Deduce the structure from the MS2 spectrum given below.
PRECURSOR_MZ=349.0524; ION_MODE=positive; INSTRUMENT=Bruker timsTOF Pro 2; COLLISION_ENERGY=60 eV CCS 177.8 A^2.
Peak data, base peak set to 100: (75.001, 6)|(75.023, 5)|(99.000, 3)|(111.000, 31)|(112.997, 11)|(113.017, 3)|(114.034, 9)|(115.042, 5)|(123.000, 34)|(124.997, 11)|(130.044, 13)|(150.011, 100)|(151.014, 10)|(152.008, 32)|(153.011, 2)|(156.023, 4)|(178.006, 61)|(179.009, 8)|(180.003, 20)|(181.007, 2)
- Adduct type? [M+H]+
- Which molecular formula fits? C15H13ClN4O2S
- Identify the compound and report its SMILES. CCc1nnc(NC(=O)c2c(-c3ccccc3Cl)noc2C)s1
